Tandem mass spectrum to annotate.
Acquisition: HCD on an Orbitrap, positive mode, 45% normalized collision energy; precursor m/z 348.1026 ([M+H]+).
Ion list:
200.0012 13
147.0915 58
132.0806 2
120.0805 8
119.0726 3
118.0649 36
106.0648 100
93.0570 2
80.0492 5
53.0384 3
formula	C16H17N3O4S
smiles	Cc1cccc([N+](=O)[O-])c1S(=O)(=O)N1CCC(c2ccccn2)C1
